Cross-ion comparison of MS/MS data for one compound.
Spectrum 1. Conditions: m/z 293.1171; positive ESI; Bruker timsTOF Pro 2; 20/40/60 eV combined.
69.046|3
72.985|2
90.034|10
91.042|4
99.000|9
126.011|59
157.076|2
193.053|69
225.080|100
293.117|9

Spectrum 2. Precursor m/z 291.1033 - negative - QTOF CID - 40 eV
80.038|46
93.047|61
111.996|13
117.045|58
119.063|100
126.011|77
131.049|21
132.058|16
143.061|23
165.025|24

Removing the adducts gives 292.1098 from 293.1171 as [M+H]+; 292.1106 from 291.1033 as [M-H]-.
Q: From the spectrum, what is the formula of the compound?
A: C14H17ClN4O
Q: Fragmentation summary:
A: from the [M+H]+ precursor, 225.080 C11H14ClN2O+; 193.053 C10H10ClN2+; 126.011 C6H5ClN+; 91.042 C6H5N+; 90.034 C6H4N+
Q: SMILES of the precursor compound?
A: COC1CC(c2ncc[nH]2)N(Cc2ccncc2Cl)C1
Q: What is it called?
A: 3-chloro-4-{[(4R)-2-(1H-imidazol-2-yl)-4-methoxypyrrolidin-1-yl]methyl}pyridine
